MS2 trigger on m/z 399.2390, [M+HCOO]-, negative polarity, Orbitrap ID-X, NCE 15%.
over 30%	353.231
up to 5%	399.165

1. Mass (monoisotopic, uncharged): 354.2406
2. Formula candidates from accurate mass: C20H34O5 (+0.5 ppm), C21H30N4O (-3.3 ppm), C13H32ClFN8 (-4.1 ppm); 14 CHNOPSFCl formulas within 5 ppm
3. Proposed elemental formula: C20H34O5
4. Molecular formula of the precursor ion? C21H35O7-
5. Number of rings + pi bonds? 4
6. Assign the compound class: Prenol lipids / Diterpenoids
7. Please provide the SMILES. CC1CCC2(CO)C(C(=O)O)=CCCC2C1(C)CCC(CO)CCO
